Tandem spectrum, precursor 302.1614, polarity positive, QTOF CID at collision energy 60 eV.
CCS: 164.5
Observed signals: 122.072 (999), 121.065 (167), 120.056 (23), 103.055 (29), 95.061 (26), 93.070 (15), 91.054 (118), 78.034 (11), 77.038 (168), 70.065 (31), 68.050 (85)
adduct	[M+H]+
formula	C15H19N5O2
smiles	O=C(NCc1cccc(CO)c1)NC1CCCn2ncnc21
name	1-{[3-(hydroxymethyl)phenyl]methyl}-3-{5H,6H,7H,8H-[1,2,4]triazolo[1,5-a]pyridin-8-yl}urea
